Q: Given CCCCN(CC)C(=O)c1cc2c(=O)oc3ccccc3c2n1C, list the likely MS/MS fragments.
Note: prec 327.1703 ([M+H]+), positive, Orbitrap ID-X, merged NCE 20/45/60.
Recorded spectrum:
41.039; 32 [C3H5+] | 44.013; 33 | 57.070; 248 [C4H9+] | 72.044; 66 [C3H6NO+] | 128.107; 60 [C7H14NO+] | 129.070; 47 | 156.081; 26 [C11H10N+] | 157.028; 390 |
170.060; 22 [C11H8NO+] | 198.055; 87 [C12H8NO2+] | 199.063; 23 [C12H9NO2+] | 200.070; 81 [C12H10NO2+] | 226.050; 733 [C13H8NO3+] | 271.107; 23 [C15H15N2O3+] | 327.170; 999 [C19H23N2O3+]
